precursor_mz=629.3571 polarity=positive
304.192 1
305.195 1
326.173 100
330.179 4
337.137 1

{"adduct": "[2M+Na]+", "formula": "C18H25NO3", "instrument": "Bruker timsTOF Pro 2", "collision_energy": "40 eV", "ccs": "246.0"}
